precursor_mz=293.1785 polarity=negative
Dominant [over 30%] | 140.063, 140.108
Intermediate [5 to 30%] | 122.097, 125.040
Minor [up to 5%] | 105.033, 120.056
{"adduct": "[M-H]-", "formula": "C15H23FN4O", "groups": "amide, pyrimidine, aryl fluoride", "smiles": "CCc1ncnc(NCCC(=O)NC2CCCCC2)c1F", "instrument": "Bruker timsTOF Pro 2", "collision_energy": "40 eV", "ccs": "172.9"}
